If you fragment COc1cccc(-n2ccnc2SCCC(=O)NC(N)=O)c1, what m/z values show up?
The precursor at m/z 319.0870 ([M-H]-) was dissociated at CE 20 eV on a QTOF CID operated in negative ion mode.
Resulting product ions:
#Product m/z;Abundance
205.0441;1.00
242.0928;0.03
259.0551;0.25
276.0816;0.12
319.0863;0.02
